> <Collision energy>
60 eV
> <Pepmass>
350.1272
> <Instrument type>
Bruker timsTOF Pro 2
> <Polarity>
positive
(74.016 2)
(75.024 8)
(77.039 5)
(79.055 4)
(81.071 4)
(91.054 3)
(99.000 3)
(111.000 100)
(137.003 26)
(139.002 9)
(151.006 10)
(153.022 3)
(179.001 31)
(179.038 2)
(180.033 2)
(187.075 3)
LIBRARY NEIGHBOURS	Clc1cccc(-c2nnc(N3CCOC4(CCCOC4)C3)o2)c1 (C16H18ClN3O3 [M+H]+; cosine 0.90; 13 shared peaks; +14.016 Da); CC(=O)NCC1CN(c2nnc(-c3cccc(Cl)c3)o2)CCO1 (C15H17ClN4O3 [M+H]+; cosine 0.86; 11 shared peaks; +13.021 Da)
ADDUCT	[M+H]+
FORMULA	C17H20ClN3O3
FRAGMENTS	179.001 C8H4ClN2O+; 151.006 C7H4ClN2+; 111.000 C6H4Cl+
SMILES	Clc1cccc(-c2nnc(N3CCOC4(CCOCC4)CC3)o2)c1
